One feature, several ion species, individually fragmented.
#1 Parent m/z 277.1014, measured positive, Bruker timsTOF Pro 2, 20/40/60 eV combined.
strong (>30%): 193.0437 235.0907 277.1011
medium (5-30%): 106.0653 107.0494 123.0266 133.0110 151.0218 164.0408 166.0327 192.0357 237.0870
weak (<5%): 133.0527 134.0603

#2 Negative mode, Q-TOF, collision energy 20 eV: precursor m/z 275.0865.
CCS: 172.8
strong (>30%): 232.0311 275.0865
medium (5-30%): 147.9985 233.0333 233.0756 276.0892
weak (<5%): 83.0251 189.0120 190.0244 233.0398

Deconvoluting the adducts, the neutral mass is 276.0941 from 277.1014 as [M+H]+, 276.0938 from 275.0865 as [M-H]-.
Question: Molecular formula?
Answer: C14H16N2O2S
Question: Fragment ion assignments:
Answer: from the [M-H]- precursor, 233.0756 C12H13N2OS-, 233.0398 C11H9N2O2S-, 232.0311 C11H8N2O2S-, 189.0120 C9H5N2OS-
Question: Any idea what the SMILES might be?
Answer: CCCOc1ccc(-c2csc(NC(C)=O)n2)cc1
Question: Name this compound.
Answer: N-[4-(4-propoxyphenyl)-1,3-thiazol-2-yl]acetamide
